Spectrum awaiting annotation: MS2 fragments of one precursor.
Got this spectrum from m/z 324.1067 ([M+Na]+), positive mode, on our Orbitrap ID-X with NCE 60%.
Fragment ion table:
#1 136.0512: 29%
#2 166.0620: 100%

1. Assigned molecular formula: C14H15N5O3
2. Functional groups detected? amide, methoxy, benzene ring
3. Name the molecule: N-(2-METHOXYETHYL)-7-METHYL-4-OXO-4H,5H-[1,2,3]TRIAZOLO[1,5-A]QUINOXALINE-3-CARBOXAMIDE
4. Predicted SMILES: c1c(C)ccc2c1[nH]c(=O)c1c(C(=O)NCCOC)nnn12
